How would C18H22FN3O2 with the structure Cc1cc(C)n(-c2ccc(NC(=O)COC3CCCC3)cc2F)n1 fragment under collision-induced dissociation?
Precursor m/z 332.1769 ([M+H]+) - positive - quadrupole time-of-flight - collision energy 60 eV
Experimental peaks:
big peaks, >30%: [148.056 149.062 218.110 178.078]
mid-size peaks, 5-30%: [190.089 163.068 189.083]
